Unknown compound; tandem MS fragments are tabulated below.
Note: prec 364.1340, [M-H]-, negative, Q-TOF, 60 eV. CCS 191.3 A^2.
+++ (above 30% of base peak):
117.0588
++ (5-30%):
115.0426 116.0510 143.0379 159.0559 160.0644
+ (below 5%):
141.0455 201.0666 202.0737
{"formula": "C17H23N3O4S", "rdbe": "8", "groups": "imide; aniline nitrogen; sulfonamide; benzene ring; piperidine", "smiles": "CC1CCCN(S(=O)(=O)Nc2ccc(C3CC(=O)NC(=O)C3)cc2)C1"}
